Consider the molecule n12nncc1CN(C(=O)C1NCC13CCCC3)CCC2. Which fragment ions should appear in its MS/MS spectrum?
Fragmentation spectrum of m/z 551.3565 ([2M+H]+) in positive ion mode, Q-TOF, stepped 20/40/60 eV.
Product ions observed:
- tall (30-100%): 276.1828
- medium (5-30%): 247.1542
- short (0-5%): 95.0855, 109.0661, 110.0982, 111.0926, 139.0980
Ion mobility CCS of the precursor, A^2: 227.2
